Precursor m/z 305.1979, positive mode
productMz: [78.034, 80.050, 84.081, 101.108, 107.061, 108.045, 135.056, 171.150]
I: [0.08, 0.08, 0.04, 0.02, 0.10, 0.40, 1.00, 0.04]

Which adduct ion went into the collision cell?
[M+H]+
Possible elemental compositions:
C9H24N10S (0.0 ppm), C16H24N4O2 (+2.3 ppm), C16H32OS2 (+3.8 ppm), C11H25ClN8 (+5.1 ppm); 12 CHNOPSFCl formulas within 10 ppm
Molecular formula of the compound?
C16H24N4O2
Q: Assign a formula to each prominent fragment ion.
135.056 C7H7N2O+; 108.045 C6H6NO+; 107.061 C6H7N2+
Report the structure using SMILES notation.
C1(NC(=O)C(C)C)CN(C(=O)c2cccnc2NC)CC1C
Which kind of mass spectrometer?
Bruker timsTOF Pro 2
CE:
40 eV
Collision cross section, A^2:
171.7
